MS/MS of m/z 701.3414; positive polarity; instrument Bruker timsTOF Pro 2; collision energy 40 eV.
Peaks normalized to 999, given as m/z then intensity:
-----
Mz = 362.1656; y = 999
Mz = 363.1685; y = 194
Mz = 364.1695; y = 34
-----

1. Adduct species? [2M+Na]+
2. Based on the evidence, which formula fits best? C17H23F2N3O2
